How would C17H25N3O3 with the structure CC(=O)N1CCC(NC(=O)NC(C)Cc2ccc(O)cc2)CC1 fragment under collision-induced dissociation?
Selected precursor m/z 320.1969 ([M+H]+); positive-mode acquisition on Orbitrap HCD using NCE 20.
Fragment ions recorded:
#m/z	RelativeIntensity	Annotation
84.0807	35	C5H10N+
126.0913	198	C7H12NO+
135.0804	192	C9H11O+
143.1179	1000	C7H15N2O+
152.1071	66	C9H14NO+
169.0973	29	C8H13N2O2+
